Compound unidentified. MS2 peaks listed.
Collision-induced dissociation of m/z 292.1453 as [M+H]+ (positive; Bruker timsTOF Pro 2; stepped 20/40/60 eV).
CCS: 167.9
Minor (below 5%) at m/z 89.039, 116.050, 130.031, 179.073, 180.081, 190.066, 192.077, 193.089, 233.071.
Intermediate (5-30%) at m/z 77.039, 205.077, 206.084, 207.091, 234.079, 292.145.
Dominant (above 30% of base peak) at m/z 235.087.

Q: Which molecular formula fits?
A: C18H17N3O
Q: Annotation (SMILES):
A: N#Cc1ccccc1CNc1ccccc1C(=O)NC1CC1
